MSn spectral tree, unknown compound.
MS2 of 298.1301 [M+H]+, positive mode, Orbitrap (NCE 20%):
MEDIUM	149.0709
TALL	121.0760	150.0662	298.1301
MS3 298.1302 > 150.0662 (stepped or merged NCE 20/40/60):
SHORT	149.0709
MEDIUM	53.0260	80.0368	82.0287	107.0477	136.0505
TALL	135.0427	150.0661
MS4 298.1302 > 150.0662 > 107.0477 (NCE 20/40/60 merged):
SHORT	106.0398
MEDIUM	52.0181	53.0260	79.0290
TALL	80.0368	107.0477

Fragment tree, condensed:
C15H16N5O2+ -(C8H8N2O)-> C7H8N3O+ -(C2H3O)-> C5H5N3+
formula: C15H15N5O2
smiles: C1c2cn[nH]c2CCC1c1nc(-c2ccc(OC)nc2)no1
